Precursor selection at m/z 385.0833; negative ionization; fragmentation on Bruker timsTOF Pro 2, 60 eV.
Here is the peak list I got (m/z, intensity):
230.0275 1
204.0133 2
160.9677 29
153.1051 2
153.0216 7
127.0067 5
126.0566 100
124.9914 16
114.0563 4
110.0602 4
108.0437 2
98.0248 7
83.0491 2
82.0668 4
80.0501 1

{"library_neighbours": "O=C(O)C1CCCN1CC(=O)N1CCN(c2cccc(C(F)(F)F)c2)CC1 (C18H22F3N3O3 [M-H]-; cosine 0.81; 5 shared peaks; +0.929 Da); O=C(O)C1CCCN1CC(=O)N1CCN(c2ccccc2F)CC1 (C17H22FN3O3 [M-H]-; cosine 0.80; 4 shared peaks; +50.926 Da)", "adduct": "[M-H]-", "formula": "C16H20Cl2N4O3", "smiles": "O=C(O)C1CCCN1CC(=O)N1CCN(c2ncc(Cl)cc2Cl)CC1"}
